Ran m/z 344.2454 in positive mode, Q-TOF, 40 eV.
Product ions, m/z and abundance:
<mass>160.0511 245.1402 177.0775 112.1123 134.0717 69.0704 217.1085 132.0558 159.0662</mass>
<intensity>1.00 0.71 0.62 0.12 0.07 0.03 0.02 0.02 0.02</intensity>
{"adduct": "[M+H]+", "formula": "C19H29N5O", "smiles": "Cn1cnc2cc(C(=O)NC(C)(C)CCN3CCCCCC3)cnc21"}
